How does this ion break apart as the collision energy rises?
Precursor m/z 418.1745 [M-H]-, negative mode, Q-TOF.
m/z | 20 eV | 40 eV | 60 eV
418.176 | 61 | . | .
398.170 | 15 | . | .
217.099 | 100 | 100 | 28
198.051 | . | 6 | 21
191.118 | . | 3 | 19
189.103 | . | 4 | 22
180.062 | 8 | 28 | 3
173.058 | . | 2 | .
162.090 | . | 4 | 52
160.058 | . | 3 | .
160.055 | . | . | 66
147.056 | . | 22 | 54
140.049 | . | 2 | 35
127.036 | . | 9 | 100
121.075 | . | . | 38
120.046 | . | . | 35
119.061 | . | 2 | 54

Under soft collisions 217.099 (C12H13N2O2-) leads; under hard collisions 127.036 (C7H5F2-) leads.
1. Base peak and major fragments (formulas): 398.170 C22H22F2N3O2-; 217.099 C12H13N2O2-; 191.118 C11H15N2O-; 189.103 C11H13N2O-; 180.062 C10H8F2N-; 160.055 C10H7FN-; 147.056 C8H7N2O-; 140.049 C10H6N-
2. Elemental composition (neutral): C22H24F3N3O2
3. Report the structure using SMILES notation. CC(C)C(=O)Nc1cccc(CNC(=O)N2CCc3cccc(C(F)(F)F)c3C2)c1
